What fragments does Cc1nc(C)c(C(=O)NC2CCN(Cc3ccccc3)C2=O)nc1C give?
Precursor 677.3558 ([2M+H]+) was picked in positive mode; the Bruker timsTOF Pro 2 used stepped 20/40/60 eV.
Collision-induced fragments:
148.0863 : 4
172.0744 : 11
174.0947 : 11
186.0568 : 5
271.1448 : 10
293.1792 : 7
339.1812 : 100
CCS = 244.8
